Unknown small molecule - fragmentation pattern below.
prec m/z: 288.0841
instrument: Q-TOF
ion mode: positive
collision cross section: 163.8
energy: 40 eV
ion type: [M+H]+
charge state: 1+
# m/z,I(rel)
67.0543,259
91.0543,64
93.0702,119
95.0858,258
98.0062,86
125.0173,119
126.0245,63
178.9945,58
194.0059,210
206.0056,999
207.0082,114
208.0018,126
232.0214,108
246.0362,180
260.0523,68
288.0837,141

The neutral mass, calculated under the [M+H]+ assumption, is 288.0841 - 1.0073 = 287.0768 Da.
Entry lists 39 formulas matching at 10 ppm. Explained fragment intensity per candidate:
C19H13NS -0.2 ppm, 85%
C11H14F5NS +0.4 ppm, 85%
C9H11F2N7S +1.2 ppm, 92%
C11H17N3O2S2 +2.1 ppm, 96%
C9H19FNO4PS +4.1 ppm, 85%
On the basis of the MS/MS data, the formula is C11H17N3O2S2 (+2.1 ppm; 5 rings and double bonds).
Main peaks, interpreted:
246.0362 C8H12N3O2S2+, loss of C3H6
232.0214 C7H10N3O2S2+, loss of C4H8
206.0056 C5H8N3O2S2+, loss of C6H10
194.0059 C4H8N3O2S2+, loss of C7H10
125.0173 C5H5N2S+, loss of C6H13NO2S
98.0062 C4H4NS+, loss of C7H14N2O2S
95.0858 C7H11+, loss of C4H7N3O2S2
93.0702 C7H9+, loss of C4H9N3O2S2
67.0543 C5H7+, loss of C6H11N3O2S2
The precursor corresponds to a C11H17N3O2S2 species with structure C=CC1CCCCN1c1nc(C)c(S(N)(=O)=O)s1.
